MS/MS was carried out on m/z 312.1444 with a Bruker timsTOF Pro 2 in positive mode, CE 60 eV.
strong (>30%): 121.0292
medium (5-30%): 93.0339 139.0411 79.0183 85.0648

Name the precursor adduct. [M+H]+. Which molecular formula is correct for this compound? C15H21NO6. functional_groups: carboxylic acid; amide; furan. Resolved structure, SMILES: Cc1oc(CNC(=O)C(C)OCC2CCCO2)cc1C(=O)O. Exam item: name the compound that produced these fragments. 2-methyl-5-({2-[(oxolan-2-yl)methoxy]propanamido}methyl)furan-3-carboxylic acid.
